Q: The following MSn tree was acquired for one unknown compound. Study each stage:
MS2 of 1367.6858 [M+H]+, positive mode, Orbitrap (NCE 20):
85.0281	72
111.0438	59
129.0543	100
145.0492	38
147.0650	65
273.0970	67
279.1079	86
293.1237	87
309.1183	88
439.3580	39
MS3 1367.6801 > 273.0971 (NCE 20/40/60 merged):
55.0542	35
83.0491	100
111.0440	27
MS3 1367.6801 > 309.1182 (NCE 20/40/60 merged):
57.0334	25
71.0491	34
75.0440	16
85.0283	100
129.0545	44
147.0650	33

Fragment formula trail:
C65H107O30+ -(C53H90O23)-> C12H17O7+
C65H107O30+ -(C53H86O21)-> C12H21O9+
1. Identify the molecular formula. C65H106O30
2. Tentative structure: C1(O)COC(OC2CCC3(C)C(CCC4(C)C3CC=C3C5CC(C)(C)CCC5(C(=O)OC5OC(COC6OC(CO)C(OC7OC(C)C(O)C(O)C7O)C(O)C6O)C(O)C(O)C5O)CCC34C)C2(C)C)C(OC2OC(CO)C(O)C(O)C2OC2OC(C)C(O)C(O)C2O)C1O
3. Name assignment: Raddeanoside R8
